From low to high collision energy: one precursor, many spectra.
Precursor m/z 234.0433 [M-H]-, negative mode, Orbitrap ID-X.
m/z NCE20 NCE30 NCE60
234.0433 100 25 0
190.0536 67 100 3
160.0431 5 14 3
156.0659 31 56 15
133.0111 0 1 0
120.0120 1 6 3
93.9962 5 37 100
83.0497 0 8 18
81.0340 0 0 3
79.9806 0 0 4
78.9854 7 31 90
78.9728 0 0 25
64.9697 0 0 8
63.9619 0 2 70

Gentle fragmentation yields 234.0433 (C8H12NO5S-) as the main ion, while stronger fragmentation makes 93.9962 (CH4NO2S-) the main ion.
{"formula": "C8H13NO5S", "smiles": "O1CC2CN(S(C)(=O)=O)CC2(C(=O)O)C1"}
